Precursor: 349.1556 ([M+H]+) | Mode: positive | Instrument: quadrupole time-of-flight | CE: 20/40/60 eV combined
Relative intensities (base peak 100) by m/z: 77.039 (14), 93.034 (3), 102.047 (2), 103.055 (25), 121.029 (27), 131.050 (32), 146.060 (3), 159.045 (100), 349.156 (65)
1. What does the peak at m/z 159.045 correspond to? C10H7O2+
2. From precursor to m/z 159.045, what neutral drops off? C11H14N2O
3. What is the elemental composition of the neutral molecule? C21H20N2O3
4. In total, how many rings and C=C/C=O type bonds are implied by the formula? 13
5. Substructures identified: amide; benzene ring; pyridine; piperidine; alkyne
6. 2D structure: C#CCOc1ccc(C(=O)N2CC3CC(C2)c2cccc(=O)n2C3)cc1
